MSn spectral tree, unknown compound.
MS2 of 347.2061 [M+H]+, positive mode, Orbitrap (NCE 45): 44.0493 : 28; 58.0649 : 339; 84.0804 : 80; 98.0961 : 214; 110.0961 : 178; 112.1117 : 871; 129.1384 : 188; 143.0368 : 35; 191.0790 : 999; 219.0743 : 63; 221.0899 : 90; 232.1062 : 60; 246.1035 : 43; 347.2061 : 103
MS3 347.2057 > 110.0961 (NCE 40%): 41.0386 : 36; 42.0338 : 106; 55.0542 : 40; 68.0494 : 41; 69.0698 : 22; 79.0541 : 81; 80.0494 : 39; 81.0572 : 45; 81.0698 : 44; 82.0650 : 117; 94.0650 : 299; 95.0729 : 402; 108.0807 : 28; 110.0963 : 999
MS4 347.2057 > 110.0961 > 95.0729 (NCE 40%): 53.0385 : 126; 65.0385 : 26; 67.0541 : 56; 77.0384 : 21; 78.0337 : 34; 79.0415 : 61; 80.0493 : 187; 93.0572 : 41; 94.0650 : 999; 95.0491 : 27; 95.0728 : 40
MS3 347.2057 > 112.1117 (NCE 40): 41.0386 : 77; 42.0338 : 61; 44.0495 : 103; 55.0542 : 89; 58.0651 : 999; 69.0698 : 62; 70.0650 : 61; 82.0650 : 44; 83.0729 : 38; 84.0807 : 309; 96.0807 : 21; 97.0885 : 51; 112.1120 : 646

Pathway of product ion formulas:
C16H26F3N4O+ -(C9H14F3N3O)-> C7H12N+ -(CH3)-> C6H9N+
C16H26F3N4O+ -(C9H12F3N3O)-> C7H14N+
{"formula": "C16H25F3N4O", "smiles": "CN1CCCC(CNC(=O)Cc2c(C)nn(CC(F)(F)F)c2C)C1"}
